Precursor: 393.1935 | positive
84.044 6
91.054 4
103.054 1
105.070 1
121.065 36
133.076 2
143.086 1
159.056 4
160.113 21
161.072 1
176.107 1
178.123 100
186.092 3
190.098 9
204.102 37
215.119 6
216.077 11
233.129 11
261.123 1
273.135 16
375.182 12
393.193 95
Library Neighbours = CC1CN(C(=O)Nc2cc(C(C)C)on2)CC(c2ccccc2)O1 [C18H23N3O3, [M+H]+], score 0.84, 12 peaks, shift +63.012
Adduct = [M+H]+
Formula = C22H24N4O3
Fragments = 375.182 C22H23N4O2+, 273.135 C14H17N4O2+, 233.129 C13H17N2O2+, 216.077 C11H10N3O2+, 204.102 C12H14NO2+, 178.123 C11H16NO+, 160.113 C11H14N+, 121.065 C8H9O+
Neutral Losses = H2O (water) to 375.182
Groups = urea; benzene ring; morpholine
Name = N-[(3-benzyl-1,2,4-oxadiazol-5-yl)methyl]-2-methyl-6-phenylmorpholine-4-carboxamide
Smiles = c1ccccc1C1CN(C(=O)NCc2nc(Cc3ccccc3)no2)CC(C)O1
Instrument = Bruker timsTOF Pro 2
Collision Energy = 20 eV
Ccs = 194.4
